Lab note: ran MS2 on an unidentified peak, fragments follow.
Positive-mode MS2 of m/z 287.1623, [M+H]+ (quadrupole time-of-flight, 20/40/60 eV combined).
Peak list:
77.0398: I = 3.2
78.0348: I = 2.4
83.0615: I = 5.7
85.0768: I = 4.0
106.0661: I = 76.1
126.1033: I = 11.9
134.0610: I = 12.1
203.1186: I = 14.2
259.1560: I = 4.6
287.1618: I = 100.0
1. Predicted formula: C14H18N6O
2. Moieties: amide, primary amine, pyridine, pyrrolidine
3. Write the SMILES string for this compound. c1cc(CCC(=O)N2CC(N)C(n3ccnn3)C2)ccn1
4. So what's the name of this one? 1-[(3R,4S)-3-amino-4-(1H-1,2,3-triazol-1-yl)pyrrolidin-1-yl]-3-(pyridin-4-yl)propan-1-one
